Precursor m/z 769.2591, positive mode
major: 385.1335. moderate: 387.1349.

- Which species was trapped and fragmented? [2M+H]+
- Chemical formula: C19H20N4O3S
- Looking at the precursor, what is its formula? C38H41N8O6S2+
- MS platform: Bruker timsTOF Pro 2
- Energy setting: 40 eV
- CCS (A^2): 252.6
